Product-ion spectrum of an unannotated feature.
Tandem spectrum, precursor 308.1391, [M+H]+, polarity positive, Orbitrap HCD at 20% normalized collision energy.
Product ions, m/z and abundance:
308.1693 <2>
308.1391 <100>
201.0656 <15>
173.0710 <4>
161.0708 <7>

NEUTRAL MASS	307.1321
FRAGMENTS	201.0656 C11H9N2O2+; 173.0710 C10H9N2O+; 161.0708 C9H9N2O+
FORMULA	C18H17N3O2
SMILES	c1(C)nc(OCC(=O)NCc2ccccc2)c2ccccc2n1
